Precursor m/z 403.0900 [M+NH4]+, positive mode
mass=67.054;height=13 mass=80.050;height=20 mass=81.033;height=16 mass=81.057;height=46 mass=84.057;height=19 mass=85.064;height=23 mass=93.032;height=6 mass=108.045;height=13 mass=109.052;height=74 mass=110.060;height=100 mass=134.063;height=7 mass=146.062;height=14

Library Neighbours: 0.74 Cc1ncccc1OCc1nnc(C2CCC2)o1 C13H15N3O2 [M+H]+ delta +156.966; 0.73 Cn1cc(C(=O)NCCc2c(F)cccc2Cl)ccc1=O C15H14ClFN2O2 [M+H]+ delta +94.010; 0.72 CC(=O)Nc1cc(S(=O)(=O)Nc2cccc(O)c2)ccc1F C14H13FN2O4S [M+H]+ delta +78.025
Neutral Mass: 385.0551
Candidate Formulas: C9H22Cl2N3O7P (-2.8 ppm), C17H17ClFNO4S (+2.8 ppm), C20H14Cl2FN3 (+3.4 ppm), C11H12FN9O2S2 (+5.8 ppm), C16H17Cl2N3O4 (-8.9 ppm); 179 CHNOPSFCl formulas within 10 ppm
Formula: C17H17ClFNO4S
Fragments: 110.060 C6H8NO+, 85.064 C5H9O+, 84.057 C5H8O+, 81.057 C5H7N+, 80.050 C5H6N+
Smiles: c1cc(S(=O)(=O)Nc2cccc(OCC3CCCO3)c2)c(F)cc1Cl
Name: 4-chloro-2-fluoro-N-{3-[(oxolan-2-yl)methoxy]phenyl}benzene-1-sulfonamide
Instrument: Bruker timsTOF Pro 2
Collision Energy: 60 eV
Ccs: 188.8
